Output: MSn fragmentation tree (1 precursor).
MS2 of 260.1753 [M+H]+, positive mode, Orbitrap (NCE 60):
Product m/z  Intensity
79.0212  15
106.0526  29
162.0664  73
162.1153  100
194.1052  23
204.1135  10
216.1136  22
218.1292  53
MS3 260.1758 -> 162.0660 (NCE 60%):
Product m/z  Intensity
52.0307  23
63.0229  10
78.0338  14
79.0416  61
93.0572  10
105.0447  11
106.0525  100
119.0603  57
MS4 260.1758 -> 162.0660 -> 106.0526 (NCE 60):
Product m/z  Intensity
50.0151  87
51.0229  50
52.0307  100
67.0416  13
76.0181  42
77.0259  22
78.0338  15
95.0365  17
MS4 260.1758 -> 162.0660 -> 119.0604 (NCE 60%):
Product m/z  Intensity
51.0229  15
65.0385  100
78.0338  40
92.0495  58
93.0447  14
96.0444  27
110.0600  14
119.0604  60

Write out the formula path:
C15H22N3O+ -(C7H14)-> C8H8N3O+ -(C2H2NO)-> C6H6N2+
C15H22N3O+ -(C7H14)-> C8H8N3O+ -(CHNO)-> C7H7N2+
Chemical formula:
C15H21N3O
Enter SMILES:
CC1CN(C(=O)c2ccnc(N3CCC(C)C3)c2)C1
